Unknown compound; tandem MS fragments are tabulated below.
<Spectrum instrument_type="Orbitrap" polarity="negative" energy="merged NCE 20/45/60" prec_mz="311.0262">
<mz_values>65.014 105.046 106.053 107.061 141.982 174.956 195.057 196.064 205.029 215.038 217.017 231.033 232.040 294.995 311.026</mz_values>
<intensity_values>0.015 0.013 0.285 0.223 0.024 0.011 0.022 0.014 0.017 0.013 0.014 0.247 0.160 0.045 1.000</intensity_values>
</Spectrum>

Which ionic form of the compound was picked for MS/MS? [M-H]-. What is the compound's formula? C13H13ClN2O3S. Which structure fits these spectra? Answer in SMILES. COc1ccc(Cl)cc1S(=O)(=O)Nc1ccnc(C)c1. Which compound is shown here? 5-chloro-2-methoxy-N-(2-methylpyridin-4-yl)benzene-1-sulfonamide.
